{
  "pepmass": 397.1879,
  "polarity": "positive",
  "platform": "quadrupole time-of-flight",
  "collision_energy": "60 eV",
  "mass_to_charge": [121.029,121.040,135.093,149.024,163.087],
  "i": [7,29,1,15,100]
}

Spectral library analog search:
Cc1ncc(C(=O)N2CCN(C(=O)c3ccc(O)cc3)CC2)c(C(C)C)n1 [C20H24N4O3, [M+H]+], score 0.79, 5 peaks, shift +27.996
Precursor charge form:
[M+H]+
Molecule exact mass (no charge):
396.1798
Formula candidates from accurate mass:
C21H24N4O4 (+2.2 ppm), C20H35Cl2FS (-3.6 ppm), C17H28F3N2O3P (+4.2 ppm), C21H25ClN6 (-5.8 ppm), C14H29N4O7P (+8.2 ppm); 100 CHNOPSFCl formulas within 10 ppm
Which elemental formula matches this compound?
C21H24N4O4
Degrees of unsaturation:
12
Elucidated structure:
CC1CCn2ncc(C(=O)N3CCN(C(=O)c4ccc5c(c4)OCO5)CC3)c2C1
